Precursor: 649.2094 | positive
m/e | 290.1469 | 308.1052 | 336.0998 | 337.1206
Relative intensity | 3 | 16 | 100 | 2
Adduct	[2M+Na]+
Formula	C13H19N3O4S
Instrument	Bruker timsTOF Pro 2
Collision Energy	60 eV
Ccs	255.0
